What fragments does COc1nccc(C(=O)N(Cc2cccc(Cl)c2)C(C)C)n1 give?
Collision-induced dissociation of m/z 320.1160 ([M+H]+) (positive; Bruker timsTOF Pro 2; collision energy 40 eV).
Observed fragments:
mass & Abundance & ion \\
140.0276 & 41 & C7H7ClN+ \\
125.0159 & 999 & C7H6Cl+ \\
111.0564 & 449 & C5H7N2O+ \\
110.0487 & 33 &  \\
99.0009 & 24 &  \\
89.0389 & 36 & C7H5+ \\
